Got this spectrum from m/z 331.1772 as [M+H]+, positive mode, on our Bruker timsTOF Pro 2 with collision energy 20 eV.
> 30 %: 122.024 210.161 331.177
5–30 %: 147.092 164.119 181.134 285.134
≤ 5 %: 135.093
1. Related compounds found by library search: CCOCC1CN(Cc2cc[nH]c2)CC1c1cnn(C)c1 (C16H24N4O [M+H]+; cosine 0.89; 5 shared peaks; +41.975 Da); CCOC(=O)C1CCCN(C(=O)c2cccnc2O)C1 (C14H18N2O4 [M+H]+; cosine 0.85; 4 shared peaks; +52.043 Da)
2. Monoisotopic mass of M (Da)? 330.1692
3. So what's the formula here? C17H22N4O3
4. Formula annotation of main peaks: 285.134 C15H17N4O2+; 210.161 C11H20N3O+; 181.134 C10H17N2O+; 164.119 C9H14N3+; 147.092 C9H11N2+; 122.024 C6H4NO2+
5. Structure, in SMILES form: C(OCC)C1CN(C(=O)c2ccc(O)nc2)CC1c1cnn(C)c1
6. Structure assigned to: 5-[(3S,4R)-3-(ethoxymethyl)-4-(1-methyl-1H-pyrazol-4-yl)pyrrolidine-1-carbonyl]pyridin-2-ol
